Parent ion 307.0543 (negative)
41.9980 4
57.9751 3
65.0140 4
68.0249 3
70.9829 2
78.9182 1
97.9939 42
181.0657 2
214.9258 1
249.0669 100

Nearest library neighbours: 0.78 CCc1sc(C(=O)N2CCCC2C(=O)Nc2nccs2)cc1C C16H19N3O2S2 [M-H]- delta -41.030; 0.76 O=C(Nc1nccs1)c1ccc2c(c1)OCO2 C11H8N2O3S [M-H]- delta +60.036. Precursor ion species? [M-H]-. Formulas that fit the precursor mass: C17H12N2O2S (-1.2 ppm), C6H12ClF3N6O3 (+1.4 ppm), C8H14FN6O2PS (-1.6 ppm); 36 CHNOPSFCl formulas within 5 ppm. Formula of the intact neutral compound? C17H12N2O2S. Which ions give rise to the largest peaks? 97.9939 C3H2N2S-, 41.9980 CNO-. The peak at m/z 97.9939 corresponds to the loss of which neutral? C14H9O2. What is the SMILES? c1ccccc1C(=O)c1ccc(C(=O)Nc2nccs2)cc1. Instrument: Orbitrap ID-X. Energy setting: 60% (normalized).
